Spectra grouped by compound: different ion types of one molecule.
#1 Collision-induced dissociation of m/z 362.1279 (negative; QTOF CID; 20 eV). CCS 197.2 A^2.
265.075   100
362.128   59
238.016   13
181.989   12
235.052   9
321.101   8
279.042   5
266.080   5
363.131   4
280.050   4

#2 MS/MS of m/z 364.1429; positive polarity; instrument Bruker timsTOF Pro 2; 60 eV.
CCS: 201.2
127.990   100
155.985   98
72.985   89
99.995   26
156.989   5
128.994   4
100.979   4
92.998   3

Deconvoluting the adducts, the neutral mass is 363.1352 from 362.1279 as [M-H]-; 363.1356 from 364.1429 as [M+H]+.
Q: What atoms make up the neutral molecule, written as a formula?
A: C18H22ClN3O3
Q: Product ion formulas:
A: from the [M+H]+ precursor, 155.985 C6H3ClNO2+, 127.990 C5H3ClNO+, 99.995 C4H3ClN+
Q: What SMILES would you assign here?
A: CCc1onc(C)c1NC(=O)c1cnc(OC2CCCCC2)c(Cl)c1
